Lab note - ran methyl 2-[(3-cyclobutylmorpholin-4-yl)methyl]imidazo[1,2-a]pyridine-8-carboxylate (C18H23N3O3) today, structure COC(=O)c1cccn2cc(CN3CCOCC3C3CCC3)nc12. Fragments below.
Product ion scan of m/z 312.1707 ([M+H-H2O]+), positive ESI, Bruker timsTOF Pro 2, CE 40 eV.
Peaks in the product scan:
mz,Abund %
67.0552,4
95.0498,17
129.0457,20
130.0660,4
144.0815,3
145.0768,20
157.0768,100
171.0920,4
172.0872,8
185.0955,34
188.1183,4
200.1187,27
